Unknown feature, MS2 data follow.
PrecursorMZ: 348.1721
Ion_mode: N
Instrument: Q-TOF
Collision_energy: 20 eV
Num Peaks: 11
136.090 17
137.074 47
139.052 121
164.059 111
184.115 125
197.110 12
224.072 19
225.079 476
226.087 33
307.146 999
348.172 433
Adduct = [M-H]-
Formula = C21H23N3O2
Smiles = Cc1noc(C2CC2)c1NC(=O)N1C2C=C(c3ccccc3)CC1CC2
